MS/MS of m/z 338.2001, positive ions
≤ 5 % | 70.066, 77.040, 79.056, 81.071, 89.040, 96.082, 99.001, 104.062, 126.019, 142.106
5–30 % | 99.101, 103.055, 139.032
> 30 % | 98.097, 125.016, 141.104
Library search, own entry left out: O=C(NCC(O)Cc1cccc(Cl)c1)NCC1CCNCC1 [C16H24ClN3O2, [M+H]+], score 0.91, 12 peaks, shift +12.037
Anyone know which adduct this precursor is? [M+H]+
Formulas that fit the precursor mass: C18H28ClN3O (+2.2 ppm), C16H27N5OS (-2.4 ppm), C17H33Cl2NO (-3.3 ppm), C16H32FNOS2 (+5.6 ppm), C11H27N7O3S (+9.5 ppm); 25 CHNOPSFCl formulas within 10 ppm
Neutral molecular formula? C18H28ClN3O
Which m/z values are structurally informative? 125.016 = chlorobenzyl
Which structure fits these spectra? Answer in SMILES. CC(C)(CNC(=O)NCC1CCNCC1)Cc1cccc(Cl)c1
Instrument: Bruker timsTOF Pro 2
CE: 60 eV
CCS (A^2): 181.4
